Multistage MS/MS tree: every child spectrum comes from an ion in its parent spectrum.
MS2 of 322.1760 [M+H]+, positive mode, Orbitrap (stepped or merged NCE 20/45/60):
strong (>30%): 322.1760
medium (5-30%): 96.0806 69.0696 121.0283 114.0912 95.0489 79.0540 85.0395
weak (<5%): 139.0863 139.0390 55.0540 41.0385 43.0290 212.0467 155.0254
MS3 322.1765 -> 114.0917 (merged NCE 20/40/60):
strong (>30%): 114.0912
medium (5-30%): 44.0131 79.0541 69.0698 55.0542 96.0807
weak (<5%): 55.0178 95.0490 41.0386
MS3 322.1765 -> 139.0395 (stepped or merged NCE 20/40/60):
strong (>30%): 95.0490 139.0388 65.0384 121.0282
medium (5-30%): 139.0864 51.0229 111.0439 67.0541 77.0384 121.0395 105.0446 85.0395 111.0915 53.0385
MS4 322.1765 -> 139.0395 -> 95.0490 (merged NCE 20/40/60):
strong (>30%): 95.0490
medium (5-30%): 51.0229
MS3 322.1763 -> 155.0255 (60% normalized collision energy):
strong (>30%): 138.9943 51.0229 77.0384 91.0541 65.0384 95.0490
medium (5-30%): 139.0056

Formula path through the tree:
C16H24N3O4+ -(C9H17N3O)-> C7H7O3+ -(CO2)-> C6H7O+
Which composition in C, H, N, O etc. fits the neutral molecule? C16H23N3O4. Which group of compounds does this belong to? Benzenoids > Benzene and substituted derivatives > Benzoic acids and derivatives. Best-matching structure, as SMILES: CCOC(=O)c1ccc(OC(=O)CCCCCN=C(N)N)cc1. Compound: gabexate.
